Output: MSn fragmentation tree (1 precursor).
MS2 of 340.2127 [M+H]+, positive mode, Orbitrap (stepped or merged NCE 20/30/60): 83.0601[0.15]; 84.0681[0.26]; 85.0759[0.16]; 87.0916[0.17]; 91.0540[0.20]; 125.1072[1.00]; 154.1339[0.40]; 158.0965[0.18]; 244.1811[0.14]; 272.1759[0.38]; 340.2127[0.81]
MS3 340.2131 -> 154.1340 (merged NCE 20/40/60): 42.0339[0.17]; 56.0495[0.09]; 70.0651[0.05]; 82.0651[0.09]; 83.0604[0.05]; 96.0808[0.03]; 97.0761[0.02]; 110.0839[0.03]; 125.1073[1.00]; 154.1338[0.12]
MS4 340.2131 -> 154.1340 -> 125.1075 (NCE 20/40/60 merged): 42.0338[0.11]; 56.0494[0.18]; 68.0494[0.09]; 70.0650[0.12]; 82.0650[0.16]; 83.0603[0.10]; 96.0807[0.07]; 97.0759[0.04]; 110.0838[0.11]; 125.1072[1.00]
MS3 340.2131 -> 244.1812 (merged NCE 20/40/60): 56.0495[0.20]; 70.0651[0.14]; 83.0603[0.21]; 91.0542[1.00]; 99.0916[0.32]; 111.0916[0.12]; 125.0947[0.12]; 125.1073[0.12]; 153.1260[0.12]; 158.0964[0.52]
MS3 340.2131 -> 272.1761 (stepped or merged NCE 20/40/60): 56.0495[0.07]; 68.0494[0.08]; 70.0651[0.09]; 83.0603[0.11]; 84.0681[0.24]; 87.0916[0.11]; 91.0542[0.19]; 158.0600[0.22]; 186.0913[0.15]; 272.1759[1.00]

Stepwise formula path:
C19H26N5O+ -(C11H10N2O)-> C8H16N3+ -(CH3N)-> C7H13N2+
C19H26N5O+ -(C4H4N2O)-> C15H22N3+
C19H26N5O+ -(C3H4N2)-> C16H22N3O+
{"formula": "C19H25N5O", "smiles": "O=C(C(c1ccccc1)n1cccn1)N1CCC(N2CCNCC2)C1"}
